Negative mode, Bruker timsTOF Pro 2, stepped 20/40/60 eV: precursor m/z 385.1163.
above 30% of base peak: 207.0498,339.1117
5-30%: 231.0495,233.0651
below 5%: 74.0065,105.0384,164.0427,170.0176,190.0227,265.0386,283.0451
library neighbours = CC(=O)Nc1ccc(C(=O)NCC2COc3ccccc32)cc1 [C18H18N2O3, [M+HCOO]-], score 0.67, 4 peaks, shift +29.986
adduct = [M+HCOO]-
formula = C12H19F3N4O2S
fragments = 339.1117 C12H18F3N4O2S-; 207.0498 C6H6F3N4O-; 170.0176 C6H2F2N3O-; 164.0427 C5H5F3N3-; 74.0065 C2H4NS-
neutral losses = CH2O2 (formic acid from the adduct) to 339.1117
groups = urea; pyrazole; trifluoromethyl
smiles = CC(C)(C)S(=O)CCNC(=O)Nc1cnn(CC(F)(F)F)c1
name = 3-[2-(2-methylpropane-2-sulfinyl)ethyl]-1-[1-(2,2,2-trifluoroethyl)-1H-pyrazol-4-yl]urea
